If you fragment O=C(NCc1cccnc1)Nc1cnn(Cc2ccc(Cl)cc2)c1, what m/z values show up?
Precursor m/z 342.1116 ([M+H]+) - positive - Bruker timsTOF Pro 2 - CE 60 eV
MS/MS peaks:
mz,intensity,formula
135.0562,32,C7H7N2O+
125.0160,100,C7H6Cl+
99.0004,10,
93.0584,30,C6H7N+
92.0504,6,C6H6N+
89.0396,13,C7H5+
80.0504,4,C5H6N+
CCS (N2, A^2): 186.7
